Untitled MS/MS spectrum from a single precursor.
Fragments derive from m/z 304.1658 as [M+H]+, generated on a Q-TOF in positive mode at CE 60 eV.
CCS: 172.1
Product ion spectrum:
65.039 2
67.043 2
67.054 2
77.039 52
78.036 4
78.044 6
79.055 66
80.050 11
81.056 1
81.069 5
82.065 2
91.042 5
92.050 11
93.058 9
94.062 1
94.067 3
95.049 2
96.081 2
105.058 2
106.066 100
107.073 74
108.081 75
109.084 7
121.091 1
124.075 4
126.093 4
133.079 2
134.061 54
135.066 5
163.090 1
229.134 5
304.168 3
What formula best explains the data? C16H21N3O3. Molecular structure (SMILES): Cc1cncc(C)c1C(=O)N1CC2COCCC2(C(N)=O)C1.
